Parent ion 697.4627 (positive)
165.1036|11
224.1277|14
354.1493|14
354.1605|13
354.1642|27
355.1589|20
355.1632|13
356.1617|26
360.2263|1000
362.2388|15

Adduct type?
[2M+Na]+
From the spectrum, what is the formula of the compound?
C18H31N3O3
Proposed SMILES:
COC1(C)CC(N(C)C(=O)NC(C)Cc2c(C)noc2C)C1(C)C
What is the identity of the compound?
1-[1-(3,5-dimethyl-1,2-oxazol-4-yl)propan-2-yl]-3-(3-methoxy-2,2,3-trimethylcyclobutyl)-3-methylurea
MS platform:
Bruker timsTOF Pro 2
Which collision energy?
20/40/60 eV combined
CCS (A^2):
259.5
